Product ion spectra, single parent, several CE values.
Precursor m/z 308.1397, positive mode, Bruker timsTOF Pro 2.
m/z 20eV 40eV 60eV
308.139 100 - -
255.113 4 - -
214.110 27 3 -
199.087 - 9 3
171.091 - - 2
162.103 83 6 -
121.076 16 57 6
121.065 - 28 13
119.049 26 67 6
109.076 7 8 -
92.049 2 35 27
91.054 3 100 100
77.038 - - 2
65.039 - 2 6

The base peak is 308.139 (C18H18N3O2+) when the collision energy is low and 91.054 (C7H7+) when it is high.
{"adduct": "[M+H]+", "formula": "C18H17N3O2", "smiles": "N#CCCN(Cc1ccccn1)C(=O)C1Cc2ccccc2O1"}
